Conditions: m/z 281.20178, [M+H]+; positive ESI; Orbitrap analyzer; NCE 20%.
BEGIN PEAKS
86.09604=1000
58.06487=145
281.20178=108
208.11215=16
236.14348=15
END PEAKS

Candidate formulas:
C19H24N2 (+2.0 ppm), C16H25FN2O (-2.1 ppm), C9H22F2N8 (+3.4 ppm), C11H28N4O2S (+4.3 ppm), C18H29Cl (-4.6 ppm)
What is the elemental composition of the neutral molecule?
C19H24N2
Structurally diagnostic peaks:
58.06487 = dimethyliminium
Which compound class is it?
Organoheterocyclic compounds > Benzazepines > Dibenzazepines
Report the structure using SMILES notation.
CN(C)CCCN1c2ccccc2CCc2ccccc21
Title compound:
imipramine
